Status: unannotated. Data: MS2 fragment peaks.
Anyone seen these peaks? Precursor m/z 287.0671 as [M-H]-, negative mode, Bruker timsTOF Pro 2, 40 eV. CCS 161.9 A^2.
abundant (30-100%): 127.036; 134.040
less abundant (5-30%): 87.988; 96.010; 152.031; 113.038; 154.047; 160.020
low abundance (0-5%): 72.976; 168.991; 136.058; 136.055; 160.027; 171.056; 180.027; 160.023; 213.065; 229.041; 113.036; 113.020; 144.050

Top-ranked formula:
C12H14F2N2O2S
Enter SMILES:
NC(=O)CSCC(=O)NCCc1cccc(F)c1F
What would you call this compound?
2-[(carbamoylmethyl)sulfanyl]-N-[2-(2,3-difluorophenyl)ethyl]acetamide
